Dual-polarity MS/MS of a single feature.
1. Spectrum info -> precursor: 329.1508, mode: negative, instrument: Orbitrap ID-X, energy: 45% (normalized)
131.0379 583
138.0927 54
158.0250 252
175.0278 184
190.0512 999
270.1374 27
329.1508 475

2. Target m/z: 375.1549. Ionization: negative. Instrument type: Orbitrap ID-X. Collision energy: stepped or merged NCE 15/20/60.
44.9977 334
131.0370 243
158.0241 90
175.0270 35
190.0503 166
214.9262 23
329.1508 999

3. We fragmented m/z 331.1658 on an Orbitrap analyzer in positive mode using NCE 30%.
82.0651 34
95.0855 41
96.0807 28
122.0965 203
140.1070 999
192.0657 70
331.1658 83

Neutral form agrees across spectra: 330.1581 from 329.1508 as [M-H]-, 330.1567 from 375.1549 as [M+HCOO]-, 330.1585 from 331.1658 as [M+H]+.
- Chemical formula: C18H22N2O4
- Note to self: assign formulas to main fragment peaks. from the [M-H]- precursor, 190.0512 C10H8NO3-; 175.0278 C9H5NO3-; 158.0250 C9H4NO2-; 138.0927 C8H12NO-; 131.0379 C8H5NO-
- Structure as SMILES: COC(=O)c1cc2cc(NC(=O)CCC3CCNCC3)ccc2o1
- Assigned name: methyl 5-[3-(piperidin-4-yl)propanamido]-1-benzofuran-2-carboxylate
